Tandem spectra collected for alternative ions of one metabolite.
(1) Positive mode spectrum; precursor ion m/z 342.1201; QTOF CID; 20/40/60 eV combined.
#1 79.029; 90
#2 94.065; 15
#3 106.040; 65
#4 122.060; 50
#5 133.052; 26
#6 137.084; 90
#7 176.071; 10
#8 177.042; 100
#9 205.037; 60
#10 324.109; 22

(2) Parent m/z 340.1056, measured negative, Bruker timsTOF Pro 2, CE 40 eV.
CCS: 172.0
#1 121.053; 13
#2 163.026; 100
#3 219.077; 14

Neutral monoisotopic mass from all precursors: 341.1128 from 342.1201 as [M+H]+, 341.1129 from 340.1056 as [M-H]-.
formula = C16H15N5O4
fragments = from the [M-H]- precursor, 163.026 C6H3N4O2-; 121.053 C5H5N4-
smiles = COc1ccc(C)cc1NC(=O)Cn1c(-c2cnccn2)noc1=O
name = N-(2-methoxy-5-methylphenyl)-2-[5-oxo-3-(pyrazin-2-yl)-4,5-dihydro-1,2,4-oxadiazol-4-yl]acetamide
